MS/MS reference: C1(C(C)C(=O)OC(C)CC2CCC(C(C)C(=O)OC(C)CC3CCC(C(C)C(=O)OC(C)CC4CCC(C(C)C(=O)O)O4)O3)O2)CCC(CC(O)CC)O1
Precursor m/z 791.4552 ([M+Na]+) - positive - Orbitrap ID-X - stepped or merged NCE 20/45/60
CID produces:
| M/Z | RA | Ion |
| :--- | :--- | :--- |
| 207.100 | 533 | C10H16NaO3+ |
| 225.110 | 581 | C10H18NaO4+ |
| 239.126 | 999 | C11H20NaO4+ |
| 391.210 | 607 | C22H31O6+ |
| 405.226 | 222 | C21H34NaO6+ |
| 409.221 | 300 | C20H34NaO7+ |
| 423.237 | 490 | C21H36NaO7+ |
| 791.455 | 556 | C41H68NaO13+ |
